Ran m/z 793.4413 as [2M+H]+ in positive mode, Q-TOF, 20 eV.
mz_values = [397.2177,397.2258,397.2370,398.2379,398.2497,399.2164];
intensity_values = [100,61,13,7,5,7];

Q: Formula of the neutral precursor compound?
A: C22H28N4O3
Q: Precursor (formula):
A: C44H57N8O6+
